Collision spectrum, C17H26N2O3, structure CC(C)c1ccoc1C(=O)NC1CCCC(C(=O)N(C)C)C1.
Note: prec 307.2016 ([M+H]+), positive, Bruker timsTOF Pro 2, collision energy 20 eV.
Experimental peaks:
154.1233,100 = C9H16NO+
307.2019,20 = C17H27N2O3+
262.1441,9 = C15H20NO3+
234.1494,9 = C14H20NO2+
137.0600,3 = C8H9O2+
Collision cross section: 177.3
